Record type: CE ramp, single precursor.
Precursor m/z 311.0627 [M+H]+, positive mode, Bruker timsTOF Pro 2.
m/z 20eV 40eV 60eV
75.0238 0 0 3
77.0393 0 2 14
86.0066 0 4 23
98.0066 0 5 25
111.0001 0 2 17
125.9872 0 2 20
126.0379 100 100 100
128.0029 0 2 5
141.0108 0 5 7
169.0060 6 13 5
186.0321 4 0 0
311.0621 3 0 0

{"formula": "C14H15ClN2O2S", "smiles": "COc1cc(C(=O)NC(C)(C)c2nccs2)ccc1Cl"}
